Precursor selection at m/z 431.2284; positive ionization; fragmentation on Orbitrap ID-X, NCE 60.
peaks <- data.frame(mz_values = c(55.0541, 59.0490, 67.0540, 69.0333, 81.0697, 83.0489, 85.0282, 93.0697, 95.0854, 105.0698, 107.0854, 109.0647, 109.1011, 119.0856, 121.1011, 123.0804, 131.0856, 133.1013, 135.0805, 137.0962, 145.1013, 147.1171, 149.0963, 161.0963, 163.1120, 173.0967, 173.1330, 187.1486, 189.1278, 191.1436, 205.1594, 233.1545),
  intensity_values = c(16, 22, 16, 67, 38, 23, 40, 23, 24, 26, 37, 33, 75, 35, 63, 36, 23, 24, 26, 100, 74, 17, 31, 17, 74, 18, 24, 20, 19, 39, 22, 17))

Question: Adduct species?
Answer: [M+H]+
Question: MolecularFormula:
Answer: C21H34O9
Question: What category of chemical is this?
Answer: Lipids and lipid-like molecules > Prenol lipids > Terpene glycosides
Question: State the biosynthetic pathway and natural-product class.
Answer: Terpenoids > Sesquiterpenoids > Guaiane sesquiterpenoids
Question: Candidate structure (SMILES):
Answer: CC1CC(OC2OC(CO)C(O)C(O)C2O)C(O)(C(C)(C)O)CC2=C(C)C(=O)CC21
